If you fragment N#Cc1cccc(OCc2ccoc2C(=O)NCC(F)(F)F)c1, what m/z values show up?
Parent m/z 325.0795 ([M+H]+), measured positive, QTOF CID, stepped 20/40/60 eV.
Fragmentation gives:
mz  Abundance
98.9870  13
115.0552  15
139.0168  18
206.0411  38
226.0502  100
